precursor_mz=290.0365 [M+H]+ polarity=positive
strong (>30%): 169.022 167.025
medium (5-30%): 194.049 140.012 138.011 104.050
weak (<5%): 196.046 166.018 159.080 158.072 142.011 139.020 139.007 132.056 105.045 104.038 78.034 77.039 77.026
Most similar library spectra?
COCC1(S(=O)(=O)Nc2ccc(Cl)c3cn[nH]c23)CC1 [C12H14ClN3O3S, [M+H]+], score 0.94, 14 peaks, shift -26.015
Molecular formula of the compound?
C10H12ClN3O3S
Which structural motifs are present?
methoxy, aniline nitrogen, sulfonamide, benzene ring, pyrazole, aryl chloride
What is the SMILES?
COCCS(=O)(=O)Nc1ccc(Cl)c2cn[nH]c12
Instrument:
Bruker timsTOF Pro 2
CE:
stepped 20/40/60 eV
Collision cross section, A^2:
159.4
